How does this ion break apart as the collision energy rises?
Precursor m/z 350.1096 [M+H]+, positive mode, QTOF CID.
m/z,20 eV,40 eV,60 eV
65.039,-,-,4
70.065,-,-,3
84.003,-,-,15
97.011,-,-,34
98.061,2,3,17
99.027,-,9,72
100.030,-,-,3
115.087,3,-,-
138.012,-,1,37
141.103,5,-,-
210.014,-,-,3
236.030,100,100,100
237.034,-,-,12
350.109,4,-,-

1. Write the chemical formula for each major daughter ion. 236.030 C12H11ClNS+, 98.061 C5H8NO+
2. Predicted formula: C17H20ClN3OS
3. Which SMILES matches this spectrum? Cc1nc(-c2ccc(Cl)cc2)sc1C(C)NC(=O)C1CCNC1
